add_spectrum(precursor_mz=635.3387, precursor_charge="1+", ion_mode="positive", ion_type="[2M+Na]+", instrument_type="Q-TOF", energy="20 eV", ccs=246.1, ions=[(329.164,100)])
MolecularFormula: C17H23FN2O2.
